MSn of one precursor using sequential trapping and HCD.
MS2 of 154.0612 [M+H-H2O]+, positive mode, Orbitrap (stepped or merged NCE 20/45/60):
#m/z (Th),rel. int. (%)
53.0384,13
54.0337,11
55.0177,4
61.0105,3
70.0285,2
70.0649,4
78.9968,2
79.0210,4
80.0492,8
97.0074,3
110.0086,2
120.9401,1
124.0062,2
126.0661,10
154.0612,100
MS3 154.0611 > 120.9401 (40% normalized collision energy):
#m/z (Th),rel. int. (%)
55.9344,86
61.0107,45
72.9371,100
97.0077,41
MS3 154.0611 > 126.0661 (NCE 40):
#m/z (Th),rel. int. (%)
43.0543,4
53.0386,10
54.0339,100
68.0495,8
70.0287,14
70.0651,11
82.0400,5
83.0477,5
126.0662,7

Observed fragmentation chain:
C6H8N3O2+ -(CO)-> C5H8N3O+
Question: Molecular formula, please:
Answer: C6H9N3O3
Question: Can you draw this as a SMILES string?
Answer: [N-]=[N+]=CC(=O)CCC(N)C(=O)O
Question: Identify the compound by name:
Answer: (2S)-2-amino-6-diazo-5-oxohexanoic acid
